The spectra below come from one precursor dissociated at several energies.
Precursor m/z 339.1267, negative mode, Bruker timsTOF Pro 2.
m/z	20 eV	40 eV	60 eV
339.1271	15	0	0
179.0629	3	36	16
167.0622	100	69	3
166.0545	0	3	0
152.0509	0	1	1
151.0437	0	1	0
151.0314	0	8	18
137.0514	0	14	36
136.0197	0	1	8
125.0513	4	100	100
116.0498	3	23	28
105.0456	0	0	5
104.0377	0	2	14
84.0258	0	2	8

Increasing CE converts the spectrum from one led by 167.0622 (C8H8FN2O-) to one led by 125.0513 (C6H6FN2-).
Adduct	[M-H]-
Fragments	179.0629 C9H8FN2O-; 167.0622 C8H8FN2O-; 151.0314 C7H4FN2O-; 137.0514 C7H6FN2-; 125.0513 C6H6FN2-; 116.0498 C8H6N-; 104.0377 C6H4N2-
Formula	C18H17FN4O2
Smiles	CC(=O)Nc1ccc(F)c(NCc2nnc(Cc3ccccc3)o2)c1
